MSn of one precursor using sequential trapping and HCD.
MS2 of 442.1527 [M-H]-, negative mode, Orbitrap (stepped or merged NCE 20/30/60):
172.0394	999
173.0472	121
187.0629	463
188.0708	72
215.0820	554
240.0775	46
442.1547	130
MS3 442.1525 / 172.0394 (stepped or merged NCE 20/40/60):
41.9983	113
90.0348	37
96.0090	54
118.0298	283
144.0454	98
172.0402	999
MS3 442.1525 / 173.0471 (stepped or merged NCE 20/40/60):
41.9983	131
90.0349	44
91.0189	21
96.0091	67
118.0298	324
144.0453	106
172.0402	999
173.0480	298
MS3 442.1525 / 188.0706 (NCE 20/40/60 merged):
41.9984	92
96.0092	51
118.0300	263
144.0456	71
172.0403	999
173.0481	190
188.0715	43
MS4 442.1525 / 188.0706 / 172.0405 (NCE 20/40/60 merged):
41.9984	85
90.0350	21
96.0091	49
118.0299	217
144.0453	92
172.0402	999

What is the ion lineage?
C24H20N5O4-, minus C14H14N4O2 gives C10H6NO2-
1. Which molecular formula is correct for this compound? C24H21N5O4
2. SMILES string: c1(-c2ccccc2NC(=O)Cn2nc(-c3ccccc3OC)ccc2=O)ccc(=O)n(C)n1
